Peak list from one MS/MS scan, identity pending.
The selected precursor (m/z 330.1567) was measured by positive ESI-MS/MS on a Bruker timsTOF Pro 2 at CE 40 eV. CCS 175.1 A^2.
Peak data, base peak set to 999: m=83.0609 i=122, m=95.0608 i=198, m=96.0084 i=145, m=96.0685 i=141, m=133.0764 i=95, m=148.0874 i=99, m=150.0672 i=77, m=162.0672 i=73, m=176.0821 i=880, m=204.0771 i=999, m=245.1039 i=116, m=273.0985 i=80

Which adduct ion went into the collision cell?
[M+H]+
Proposed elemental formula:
C16H19N5O3
Groups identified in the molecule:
amide; lactam; imidazole
Give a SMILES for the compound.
Cn1ccnc1C1C(NC(=O)c2ccon2)CCC(=O)N1C1CC1
